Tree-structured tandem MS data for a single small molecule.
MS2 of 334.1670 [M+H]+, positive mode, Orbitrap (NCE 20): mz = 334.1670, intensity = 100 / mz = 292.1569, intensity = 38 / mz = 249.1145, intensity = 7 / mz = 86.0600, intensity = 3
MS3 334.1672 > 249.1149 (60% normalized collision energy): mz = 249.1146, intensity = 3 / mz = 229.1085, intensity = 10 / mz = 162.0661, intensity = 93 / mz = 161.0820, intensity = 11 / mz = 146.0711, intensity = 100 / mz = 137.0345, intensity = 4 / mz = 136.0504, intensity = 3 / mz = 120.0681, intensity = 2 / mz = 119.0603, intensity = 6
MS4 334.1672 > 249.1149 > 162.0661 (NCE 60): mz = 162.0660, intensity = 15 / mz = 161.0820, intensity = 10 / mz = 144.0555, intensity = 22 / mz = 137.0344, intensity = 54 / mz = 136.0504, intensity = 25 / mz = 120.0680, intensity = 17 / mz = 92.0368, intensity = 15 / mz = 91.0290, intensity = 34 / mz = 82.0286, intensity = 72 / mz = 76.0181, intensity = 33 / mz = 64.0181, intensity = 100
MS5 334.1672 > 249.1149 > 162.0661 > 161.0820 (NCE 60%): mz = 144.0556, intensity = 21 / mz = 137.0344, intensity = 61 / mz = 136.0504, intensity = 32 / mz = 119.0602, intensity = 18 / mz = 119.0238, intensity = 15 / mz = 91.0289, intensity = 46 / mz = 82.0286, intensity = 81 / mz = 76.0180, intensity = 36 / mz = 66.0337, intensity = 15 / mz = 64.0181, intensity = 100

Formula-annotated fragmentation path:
C16H21FN5O2+ -(C4H7NO)-> C12H14FN4O+
State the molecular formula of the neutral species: C16H20FN5O2. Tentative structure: CC(=O)N1CCN(c2cc(-c3noc(C(C)(C)F)n3)ccn2)CC1.
